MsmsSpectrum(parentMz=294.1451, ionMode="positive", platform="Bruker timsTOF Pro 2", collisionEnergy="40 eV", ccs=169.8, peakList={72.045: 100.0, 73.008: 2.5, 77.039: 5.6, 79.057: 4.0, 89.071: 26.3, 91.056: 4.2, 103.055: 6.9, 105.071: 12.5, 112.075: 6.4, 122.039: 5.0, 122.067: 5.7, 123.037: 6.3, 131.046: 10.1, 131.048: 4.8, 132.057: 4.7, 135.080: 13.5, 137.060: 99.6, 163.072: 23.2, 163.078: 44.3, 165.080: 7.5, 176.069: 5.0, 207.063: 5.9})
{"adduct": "[M+H]+", "formula": "C14H19N3O4", "smiles": "COc1cccc2c1OCC(NC(=O)NCCC(N)=O)C2"}
